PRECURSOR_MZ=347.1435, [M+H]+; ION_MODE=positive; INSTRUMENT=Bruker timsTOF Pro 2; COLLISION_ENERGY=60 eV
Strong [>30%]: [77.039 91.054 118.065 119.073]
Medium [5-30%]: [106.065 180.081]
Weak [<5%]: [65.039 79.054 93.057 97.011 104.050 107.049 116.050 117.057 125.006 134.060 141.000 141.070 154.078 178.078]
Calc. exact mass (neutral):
346.1351
Best-matching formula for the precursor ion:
C18H23N2O3S+
Main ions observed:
119.073 C8H9N+; 91.054 C7H7+; 77.039 C6H5+
What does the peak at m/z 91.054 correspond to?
C7H7+
Which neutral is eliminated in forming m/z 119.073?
C10H14NO3S
Diagnostic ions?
91.054 = benzyl/tropylium; 77.039 = phenyl
Molecular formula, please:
C18H22N2O3S
Unsaturation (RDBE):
9
What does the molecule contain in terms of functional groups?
tertiary amine; aniline nitrogen; sulfonamide; benzene ring; morpholine
Which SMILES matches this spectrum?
C1CN(Cc2ccc(C)c(NS(=O)(=O)c3ccccc3)c2)CCO1
